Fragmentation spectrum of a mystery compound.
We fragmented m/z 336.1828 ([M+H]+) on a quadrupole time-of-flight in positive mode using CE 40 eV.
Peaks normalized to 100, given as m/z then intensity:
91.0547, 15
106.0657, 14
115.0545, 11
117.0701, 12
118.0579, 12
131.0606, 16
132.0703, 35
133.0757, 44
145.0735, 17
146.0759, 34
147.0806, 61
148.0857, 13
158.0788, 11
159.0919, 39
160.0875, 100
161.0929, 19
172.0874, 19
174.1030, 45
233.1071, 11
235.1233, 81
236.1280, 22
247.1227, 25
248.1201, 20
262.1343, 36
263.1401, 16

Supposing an [M+H]+ ion, M works out to 336.1828 - 1.0073 = 335.1755 Da.
Got 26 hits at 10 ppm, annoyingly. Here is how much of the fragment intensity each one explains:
C16H22FN5O2 -0.7 ppm, 77%
C17H26N3O2P -2.2 ppm, 59%
C19H21N5O +2.7 ppm, 78%
C18H26ClN3O -2.7 ppm, 59%
Top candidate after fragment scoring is C19H21N5O at +2.7 ppm with RDBE 12.
Here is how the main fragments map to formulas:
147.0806 C10H11O+, loss of C9H11N5
117.0701 C9H9+, loss of C10H13N5O
115.0545 C9H7+, loss of C10H15N5O
91.0547 C7H7+, loss of C12H15N5O
Final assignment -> 2-methyl-4-[1-(4-methylphenyl)-1H-1,2,3,4-tetrazol-5-yl]-2-phenylmorpholine, C19H21N5O, C1CN(c2nnnn2-c2ccc(C)cc2)CC(C)(c2ccccc2)O1
Remember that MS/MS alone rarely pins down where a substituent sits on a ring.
